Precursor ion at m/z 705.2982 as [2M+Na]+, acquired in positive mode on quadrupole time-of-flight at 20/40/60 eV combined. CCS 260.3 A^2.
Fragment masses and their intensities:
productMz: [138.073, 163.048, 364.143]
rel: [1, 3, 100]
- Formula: C19H20FN3O2
- What's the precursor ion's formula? C38H40F2N6NaO4+
- What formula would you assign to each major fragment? 364.143 C19H20FN3NaO2+
- Total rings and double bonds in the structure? 11
- Annotation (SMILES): N(C(=O)NC1CCCNC1=O)C(c1ccccc1)c1cccc(F)c1
